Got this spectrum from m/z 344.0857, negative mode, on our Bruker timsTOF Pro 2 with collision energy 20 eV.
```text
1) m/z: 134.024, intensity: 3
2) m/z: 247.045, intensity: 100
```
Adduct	[M-H]-
Candidate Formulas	C17H13F2N3O3 (+1.4 ppm), C9H17F2N5O5S (+3.3 ppm), C15H18F2NO4P (-3.4 ppm); 86 CHNOPSFCl formulas within 10 ppm
Formula	C17H13F2N3O3
Precursor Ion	C17H12F2N3O3-
Groups	amide; benzene ring; aryl fluoride
Smiles	Cc1noc(COc2ccc(NC(=O)c3cc(F)ccc3F)cc2)n1
